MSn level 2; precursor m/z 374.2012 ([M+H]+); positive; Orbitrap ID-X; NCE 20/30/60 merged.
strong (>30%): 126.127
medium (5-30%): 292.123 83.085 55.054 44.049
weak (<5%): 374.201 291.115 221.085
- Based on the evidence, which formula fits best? C19H27N5OS
- Can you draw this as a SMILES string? CN(Cc1nc(-c2ccc(N3CCSCC3)nc2)no1)C1CCCCC1
